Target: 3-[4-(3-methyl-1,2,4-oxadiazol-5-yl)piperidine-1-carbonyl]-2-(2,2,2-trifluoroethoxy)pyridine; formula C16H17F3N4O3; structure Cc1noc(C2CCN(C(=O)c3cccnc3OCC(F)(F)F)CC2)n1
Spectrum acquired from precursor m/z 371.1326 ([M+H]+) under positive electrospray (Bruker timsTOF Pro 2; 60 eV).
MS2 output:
TALL [> 30 %]:
96.025	176.032 [C7H5F3NO+]	204.027 [C8H5F3NO2+]
MEDIUM [5–30 %]:
76.019	124.020	126.036	128.031	156.026	184.021 [C8H4F2NO2+]
SHORT [≤ 5 %]:
78.034 [C5H4N+]	84.025	90.035	93.022	98.040	101.021 [C2H4F3O+]	106.029 [C6H4NO+]	110.022	134.024 [C7H4NO2+]	148.038 [C8H6NO2+]
Ion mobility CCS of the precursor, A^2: 180.5
